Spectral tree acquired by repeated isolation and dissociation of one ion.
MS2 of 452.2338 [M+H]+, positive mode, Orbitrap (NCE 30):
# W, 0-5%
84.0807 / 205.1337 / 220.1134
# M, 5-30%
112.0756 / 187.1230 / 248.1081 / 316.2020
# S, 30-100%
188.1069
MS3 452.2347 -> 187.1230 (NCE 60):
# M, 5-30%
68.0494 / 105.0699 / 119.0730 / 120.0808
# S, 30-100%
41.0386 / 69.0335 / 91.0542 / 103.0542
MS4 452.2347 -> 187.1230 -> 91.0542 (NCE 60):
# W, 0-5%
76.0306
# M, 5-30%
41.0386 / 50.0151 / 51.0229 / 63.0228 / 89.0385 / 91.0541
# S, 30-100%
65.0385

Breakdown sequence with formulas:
C26H31FN3O3+ -(C14H16FNO3)-> C12H15N2+ -(C5H8N2)-> C7H7+
FORMULA: C26H30FN3O3
SMILES: O=C(NC(CN1CCCC1=O)c1ccccc1)C1CCCN(C(=O)Cc2ccc(F)cc2)C1
